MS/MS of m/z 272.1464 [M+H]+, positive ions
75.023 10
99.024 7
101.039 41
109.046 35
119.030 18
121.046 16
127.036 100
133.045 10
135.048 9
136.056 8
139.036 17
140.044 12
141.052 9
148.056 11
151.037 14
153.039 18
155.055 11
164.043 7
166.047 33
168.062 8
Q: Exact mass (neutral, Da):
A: 271.1384
Q: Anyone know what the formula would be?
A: C14H19F2NO2
Q: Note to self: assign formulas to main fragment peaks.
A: 166.047 C9H6F2N+, 153.039 C8H5F2N+, 151.037 C9H5F2+, 148.056 C9H7FN+, 140.044 C8H6F2+, 139.036 C8H5F2+, 127.036 C7H5F2+, 101.039 C8H5+
Q: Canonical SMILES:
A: CCC(O)CN1CCOC(c2ccc(F)cc2F)C1
Q: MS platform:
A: Bruker timsTOF Pro 2
Q: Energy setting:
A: 60 eV
Q: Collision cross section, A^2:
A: 160.9
